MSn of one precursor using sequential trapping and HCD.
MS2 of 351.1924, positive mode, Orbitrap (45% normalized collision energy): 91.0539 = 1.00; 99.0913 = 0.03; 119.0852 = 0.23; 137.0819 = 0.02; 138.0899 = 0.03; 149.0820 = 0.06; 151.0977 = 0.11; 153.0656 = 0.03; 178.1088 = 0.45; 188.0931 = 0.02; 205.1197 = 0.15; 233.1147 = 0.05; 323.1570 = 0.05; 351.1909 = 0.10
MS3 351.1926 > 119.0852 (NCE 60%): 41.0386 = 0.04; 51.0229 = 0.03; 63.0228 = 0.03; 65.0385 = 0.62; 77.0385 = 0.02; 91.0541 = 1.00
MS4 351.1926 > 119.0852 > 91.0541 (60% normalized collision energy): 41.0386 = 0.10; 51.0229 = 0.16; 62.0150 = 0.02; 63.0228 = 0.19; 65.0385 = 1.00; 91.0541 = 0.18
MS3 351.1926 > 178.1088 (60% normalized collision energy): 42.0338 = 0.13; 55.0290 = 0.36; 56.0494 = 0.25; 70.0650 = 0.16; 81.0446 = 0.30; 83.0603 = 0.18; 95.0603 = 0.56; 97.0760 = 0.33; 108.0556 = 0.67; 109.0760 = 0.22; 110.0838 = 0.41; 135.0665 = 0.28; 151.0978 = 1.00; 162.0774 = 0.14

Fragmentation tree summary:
C19H23N6O+ -(C10H12N6O)-> C9H11+ -(C2H4)-> C7H7+
In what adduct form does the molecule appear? [M+H]+. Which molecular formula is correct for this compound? C19H22N6O. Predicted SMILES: CCC(C(=O)Nc1cnn(-c2ncc(N(C)C)cn2)c1)c1ccccc1.
